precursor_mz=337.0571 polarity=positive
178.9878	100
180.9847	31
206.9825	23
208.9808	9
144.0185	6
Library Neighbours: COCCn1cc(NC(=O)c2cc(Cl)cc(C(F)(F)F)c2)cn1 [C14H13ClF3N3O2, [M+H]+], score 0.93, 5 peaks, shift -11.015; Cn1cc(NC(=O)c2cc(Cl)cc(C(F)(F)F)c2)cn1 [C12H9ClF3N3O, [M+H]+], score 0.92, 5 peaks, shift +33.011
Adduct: [M+H]+
Candidate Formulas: C9H22ClN2O3PS2 (+0.1 ppm), C13H12ClF3N2O3 (+2.9 ppm), C17H12F3O2P (-8.6 ppm); 114 CHNOPSFCl formulas within 10 ppm
Formula: C13H12ClF3N2O3
Precursor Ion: C13H13ClF3N2O3+
Smiles: NC(=O)C1CN(C(=O)c2cc(Cl)cc(C(F)(F)F)c2)CCO1
Instrument: Bruker timsTOF Pro 2
Collision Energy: 60 eV
Ccs: 171.4
